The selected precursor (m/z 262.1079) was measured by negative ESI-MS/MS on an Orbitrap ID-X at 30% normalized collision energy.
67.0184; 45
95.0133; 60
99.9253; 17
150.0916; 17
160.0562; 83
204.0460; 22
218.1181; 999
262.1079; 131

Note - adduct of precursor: [M-H]-
Neutral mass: 263.1158
Neutral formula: C14H17NO4
Sum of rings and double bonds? 7
Putative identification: 1-(furan-2-carbonyl)-octahydro-1H-indole-2-carboxylic acid
Enter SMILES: C12CCCCC1CC(C(=O)O)N2C(=O)c1ccco1
